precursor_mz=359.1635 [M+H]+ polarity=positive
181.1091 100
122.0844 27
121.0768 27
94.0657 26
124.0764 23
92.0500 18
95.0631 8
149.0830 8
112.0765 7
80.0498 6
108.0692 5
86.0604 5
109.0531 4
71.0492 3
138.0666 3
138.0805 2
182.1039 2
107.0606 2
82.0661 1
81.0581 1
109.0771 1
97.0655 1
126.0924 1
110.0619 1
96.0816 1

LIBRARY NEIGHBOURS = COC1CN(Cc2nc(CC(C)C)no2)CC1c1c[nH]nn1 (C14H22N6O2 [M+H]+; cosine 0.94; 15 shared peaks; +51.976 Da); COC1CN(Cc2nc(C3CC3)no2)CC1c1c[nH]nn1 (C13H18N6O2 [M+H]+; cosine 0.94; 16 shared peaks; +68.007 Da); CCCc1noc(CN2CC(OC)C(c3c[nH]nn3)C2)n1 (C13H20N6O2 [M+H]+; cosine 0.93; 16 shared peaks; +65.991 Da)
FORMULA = C17H19FN6O2
FRAGMENTS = 112.0765 C6H10NO+; 92.0500 C6H6N+; 80.0498 C5H6N+
SMILES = C1(OC)CN(Cc2nc(Cc3cccc(F)c3)no2)CC1c1c[nH]nn1
INSTRUMENT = Bruker timsTOF Pro 2
COLLISION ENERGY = 40 eV
CCS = 181.5
